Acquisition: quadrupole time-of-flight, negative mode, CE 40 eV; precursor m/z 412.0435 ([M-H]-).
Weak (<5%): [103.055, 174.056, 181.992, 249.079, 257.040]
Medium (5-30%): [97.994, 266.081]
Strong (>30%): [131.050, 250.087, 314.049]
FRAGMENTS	314.049 C16H12NO4S-, 250.087 C16H12NO2-, 249.079 C16H11NO2-, 131.050 C9H7O-, 103.055 C8H7-
FORMULA	C19H15N3O4S2
RDBE	14
GROUPS	amide; aniline nitrogen; sulfonamide; benzene ring; furan; thiazole
SMILES	c1cc(S(=O)(=O)Nc2nccs2)ccc1NC(=O)c1oc2ccccc2c1C
